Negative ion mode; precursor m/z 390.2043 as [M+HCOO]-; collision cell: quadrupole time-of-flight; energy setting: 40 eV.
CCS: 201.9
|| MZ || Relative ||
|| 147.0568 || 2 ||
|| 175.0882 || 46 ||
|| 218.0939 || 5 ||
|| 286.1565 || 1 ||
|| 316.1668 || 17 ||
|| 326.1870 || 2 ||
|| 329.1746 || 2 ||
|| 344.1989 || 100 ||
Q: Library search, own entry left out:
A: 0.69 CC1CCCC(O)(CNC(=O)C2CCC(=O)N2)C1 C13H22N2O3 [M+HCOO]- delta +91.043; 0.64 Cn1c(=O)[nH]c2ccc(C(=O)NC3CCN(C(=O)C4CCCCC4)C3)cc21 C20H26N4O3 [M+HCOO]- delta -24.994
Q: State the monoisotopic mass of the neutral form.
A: 345.2052
Q: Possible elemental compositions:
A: C12H27N9OS (+0.5 ppm), C19H27N3O3 (+2.5 ppm), C9H25F2N9O3 (+3.6 ppm), C19H27F4N (-5.4 ppm), C14H25F2N7O (-8.0 ppm); 26 CHNOPSFCl formulas within 10 ppm
Q: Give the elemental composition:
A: C19H27N3O3
Q: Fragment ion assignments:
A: 344.1989 C19H26N3O3-; 316.1668 C17H22N3O3-; 218.0939 C11H12N3O2-; 175.0882 C10H11N2O-
Q: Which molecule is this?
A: 1-methyl-4-oxo-N-{[2-(propan-2-yl)oxolan-3-yl]methyl}-2,3,4,5-tetrahydro-1H-1,5-benzodiazepine-7-carboxamide
Q: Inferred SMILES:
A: C1COC(C(C)C)C1CNC(=O)c1ccc2c(c1)NC(=O)CCN2C
